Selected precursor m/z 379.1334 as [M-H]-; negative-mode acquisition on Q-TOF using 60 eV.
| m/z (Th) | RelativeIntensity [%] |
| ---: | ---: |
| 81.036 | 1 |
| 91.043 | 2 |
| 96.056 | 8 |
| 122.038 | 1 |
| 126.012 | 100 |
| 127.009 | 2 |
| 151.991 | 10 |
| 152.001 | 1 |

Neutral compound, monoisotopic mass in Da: 380.1404. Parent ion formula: C21H20ClN4O-. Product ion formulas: 151.991 C7H3ClNO-, 126.012 C6H5ClN-, 96.056 C4H6N3-. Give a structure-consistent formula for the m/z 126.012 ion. C6H5ClN-. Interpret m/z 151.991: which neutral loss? C14H17N3. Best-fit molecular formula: C21H21ClN4O. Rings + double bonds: 13. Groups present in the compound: amide, benzene ring, pyridine, pyrazole, aryl chloride. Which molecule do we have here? 2-(5-chloropyridin-2-yl)-N-[4-methyl-1-(1,2,3,4-tetrahydronaphthalen-1-yl)-1H-pyrazol-5-yl]acetamide. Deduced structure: Cc1cnn(C2CCCc3ccccc32)c1NC(=O)Cc1ccc(Cl)cn1.
